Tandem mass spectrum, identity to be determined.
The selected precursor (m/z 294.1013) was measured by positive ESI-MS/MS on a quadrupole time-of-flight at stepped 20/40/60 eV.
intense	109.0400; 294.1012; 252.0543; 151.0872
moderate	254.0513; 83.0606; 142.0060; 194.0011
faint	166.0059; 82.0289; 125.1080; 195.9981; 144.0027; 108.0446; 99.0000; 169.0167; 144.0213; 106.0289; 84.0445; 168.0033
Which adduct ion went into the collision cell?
[M+H]+
Elemental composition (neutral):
C14H16ClN3O2
Structure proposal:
c1c(NC(=O)c2cnn(C(C)C)c2C)ccc(O)c1Cl
Which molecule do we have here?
N-(3-chloro-4-hydroxyphenyl)-5-methyl-1-(propan-2-yl)-1H-pyrazole-4-carboxamide
